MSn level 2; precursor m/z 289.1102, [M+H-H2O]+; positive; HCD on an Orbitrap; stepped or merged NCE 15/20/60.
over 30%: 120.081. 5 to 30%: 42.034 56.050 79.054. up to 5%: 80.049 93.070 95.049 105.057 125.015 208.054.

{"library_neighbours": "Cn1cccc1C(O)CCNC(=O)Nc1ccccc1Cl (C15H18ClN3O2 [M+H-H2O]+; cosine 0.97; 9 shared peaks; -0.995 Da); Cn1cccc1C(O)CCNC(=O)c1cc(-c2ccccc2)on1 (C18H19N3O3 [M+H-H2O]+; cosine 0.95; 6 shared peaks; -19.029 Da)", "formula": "C16H19ClN2O2", "fragments": "120.081 C8H10N+, 79.054 C6H7+, 56.050 C3H6N+, 42.034 C2H4N+", "groups": "amide, alcohol, benzene ring, aryl chloride", "smiles": "Cn1cccc1C(O)CCNC(=O)Cc1ccccc1Cl"}
